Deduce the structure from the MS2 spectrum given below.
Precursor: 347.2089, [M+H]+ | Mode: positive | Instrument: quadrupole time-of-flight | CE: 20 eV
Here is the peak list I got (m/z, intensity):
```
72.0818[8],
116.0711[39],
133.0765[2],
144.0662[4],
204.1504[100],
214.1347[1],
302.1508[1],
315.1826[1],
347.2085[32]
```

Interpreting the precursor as [M+H]+ gives M = 347.2089 - 1.0073, i.e. 346.2016 Da.
Candidates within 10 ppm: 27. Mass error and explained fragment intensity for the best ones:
C15H27FN4O4 0.0 ppm, 99%
C18H26N4O3 +3.3 ppm, 100%
C12H27N8O2P +6.3 ppm, 100%
C13H24F2N8O -7.2 ppm, 100%
C11H23FN10O2 +7.7 ppm, 100%
Tied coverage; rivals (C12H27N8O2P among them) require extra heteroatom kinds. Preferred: C18H26N4O3, +3.3 ppm, RDBE 8.
Interpreting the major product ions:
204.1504 C12H18N3+, loss of C6H9NO3
144.0662 C6H10NO3+, loss of C12H17N3
116.0711 C5H10NO2+, loss of C13H17N3O
72.0818 C4H10N+, loss of C14H17N3O3
Product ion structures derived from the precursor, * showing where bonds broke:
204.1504 *Nc1ccc2c(ccn2CCN(C)C)c1
144.0662 *C(=O)C(C)(C)NC(=O)OC
116.0711 *C(C)(C)NC(=O)OC
72.0818 *CCN(C)C
Candidate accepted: COC(=O)NC(C)(C)C(=O)Nc1ccc2c(ccn2CCN(C)C)c1, C18H26N4O3.
